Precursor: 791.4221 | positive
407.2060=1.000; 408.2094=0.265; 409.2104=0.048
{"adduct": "[2M+Na]+", "formula": "C21H28N4O3", "instrument": "Bruker timsTOF Pro 2", "collision_energy": "40 eV", "ccs": "277.0"}
